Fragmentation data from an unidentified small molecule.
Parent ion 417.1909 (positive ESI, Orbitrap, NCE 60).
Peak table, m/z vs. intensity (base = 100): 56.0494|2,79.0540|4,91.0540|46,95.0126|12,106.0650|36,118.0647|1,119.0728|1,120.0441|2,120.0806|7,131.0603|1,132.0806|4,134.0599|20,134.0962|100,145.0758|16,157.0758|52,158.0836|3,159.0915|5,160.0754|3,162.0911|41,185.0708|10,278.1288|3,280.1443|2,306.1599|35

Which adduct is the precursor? [M+H]+
What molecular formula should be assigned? C24H24N4O3
Connectivity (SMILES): CCN(C(=O)Cn1c(C(C)NC(=O)c2ccco2)nc2ccccc21)c1ccccc1
